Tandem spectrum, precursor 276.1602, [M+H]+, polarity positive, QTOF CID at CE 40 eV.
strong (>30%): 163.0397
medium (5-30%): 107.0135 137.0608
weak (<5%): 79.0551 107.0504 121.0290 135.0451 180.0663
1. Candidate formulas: C9H21N7OS (+0.3 ppm), C16H21NO3 (+2.8 ppm), C11H21F4NO2 (+7.6 ppm), C13H25NO3S (-9.4 ppm); 10 CHNOPSFCl formulas within 10 ppm
2. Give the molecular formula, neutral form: C16H21NO3
3. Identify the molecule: N-{[1-(propan-2-yl)cyclopropyl]methyl}-2,3-dihydro-1,4-benzodioxine-5-carboxamide
4. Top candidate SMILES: CC(C)C1(CNC(=O)c2cccc3c2OCCO3)CC1
